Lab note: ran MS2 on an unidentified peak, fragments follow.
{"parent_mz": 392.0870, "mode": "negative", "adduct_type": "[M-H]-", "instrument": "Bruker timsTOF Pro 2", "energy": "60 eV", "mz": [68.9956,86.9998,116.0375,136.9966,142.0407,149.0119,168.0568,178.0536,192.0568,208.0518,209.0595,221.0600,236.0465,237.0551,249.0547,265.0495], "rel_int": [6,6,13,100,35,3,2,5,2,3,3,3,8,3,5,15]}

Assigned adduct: [M-H]-. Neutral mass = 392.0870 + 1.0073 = 393.0943 Da.
Mass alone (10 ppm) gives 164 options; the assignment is C18H14F3N3O4, error +1.6 ppm, RDBE 12.
How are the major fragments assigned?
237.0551 C15H9O3-, loss of C3H4F3N3O
142.0407 C8H4N3-, loss of C10H9F3O4
136.9966 C3F3N2O-, loss of C15H13NO3
68.9956 CF3-, loss of C17H13N3O4
Parts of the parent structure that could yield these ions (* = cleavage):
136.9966 *c1noc(C(F)(F)F)n1
68.9956 *C(F)(F)F
Assigned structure C(F)(F)(F)c1nc(-c2ccc(C(=O)Nc3cc(OC)cc(OC)c3)cc2)no1; molecular formula C18H14F3N3O4.
